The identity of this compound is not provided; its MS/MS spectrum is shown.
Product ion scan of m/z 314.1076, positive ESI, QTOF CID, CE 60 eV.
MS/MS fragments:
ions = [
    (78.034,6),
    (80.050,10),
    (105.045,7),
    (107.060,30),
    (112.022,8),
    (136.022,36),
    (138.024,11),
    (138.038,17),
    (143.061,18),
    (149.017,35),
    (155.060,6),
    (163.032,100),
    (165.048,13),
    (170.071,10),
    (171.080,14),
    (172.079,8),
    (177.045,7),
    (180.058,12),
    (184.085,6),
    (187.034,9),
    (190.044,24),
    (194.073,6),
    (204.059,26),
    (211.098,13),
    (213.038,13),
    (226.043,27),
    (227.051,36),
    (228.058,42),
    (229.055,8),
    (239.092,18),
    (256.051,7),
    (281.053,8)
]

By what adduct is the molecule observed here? [M+H]+. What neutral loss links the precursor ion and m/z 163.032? C7H9N3O. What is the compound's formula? C15H15N5OS. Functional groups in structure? phenol, aniline nitrogen, thiophene, pyrimidine. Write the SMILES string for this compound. c1(O)nc(C)nc2c1CN(c1nc(C)nc3scc(C)c13)C2.
